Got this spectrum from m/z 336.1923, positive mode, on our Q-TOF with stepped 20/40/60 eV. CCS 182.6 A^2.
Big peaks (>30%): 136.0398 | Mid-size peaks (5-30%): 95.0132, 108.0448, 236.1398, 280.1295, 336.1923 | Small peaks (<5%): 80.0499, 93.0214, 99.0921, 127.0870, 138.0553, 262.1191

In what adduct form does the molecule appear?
[M+H]+
Uncharged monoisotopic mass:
335.1845
What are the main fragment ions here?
136.0398 C7H6NO2+, 108.0448 C6H6NO+, 95.0132 C5H3O2+
What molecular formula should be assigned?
C17H25N3O4
Index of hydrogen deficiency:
7
Candidate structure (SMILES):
COc1ccc(C(=O)N2CCCN(C(=O)OCC(C)C)CC2)cn1
